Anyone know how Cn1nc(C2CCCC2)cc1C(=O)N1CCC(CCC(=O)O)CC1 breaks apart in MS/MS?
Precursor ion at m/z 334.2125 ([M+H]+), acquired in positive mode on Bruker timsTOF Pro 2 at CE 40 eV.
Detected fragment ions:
# +++ (30-100%)
95.0858 [C7H11+], 109.0399 [C5H5N2O+], 177.1029 [C10H13N2O+], 266.1505 [C13H20N3O3+], 334.2123 [C18H28N3O3+]
# ++ (5-30%)
79.0540 [C6H7+], 81.0697 [C6H9+], 96.0809 [C6H10N+], 99.0807 [C6H11O+], 123.0806 [C8H11O+], 138.0918 [C8H12NO+], 140.1075 [C8H14NO+], 142.0867 [C7H12NO2+], 166.0868 [C9H12NO2+], 248.1388 [C13H18N3O2+]
# + (0-5%)
184.0978 [C9H14NO3+]
CCS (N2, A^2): 190.6
